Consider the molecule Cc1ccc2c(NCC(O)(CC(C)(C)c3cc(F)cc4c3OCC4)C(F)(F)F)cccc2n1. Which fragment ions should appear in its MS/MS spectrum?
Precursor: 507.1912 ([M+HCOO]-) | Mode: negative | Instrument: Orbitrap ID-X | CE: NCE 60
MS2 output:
m/z (Th):
44.9978, 137.0404, 142.0658, 156.0815, 157.0767, 169.0767, 171.0923, 177.0714, 198.0791, 204.0585, 213.1028, 219.0819
Abund:
25, 96, 100, 26, 39, 20, 59, 45, 22, 18, 42, 68
ion:
-, C8H6FO-, C10H8N-, C11H10N-, C10H9N2-, C11H9N2-, C11H11N2-, -, -, -, C13H13N2O-, -
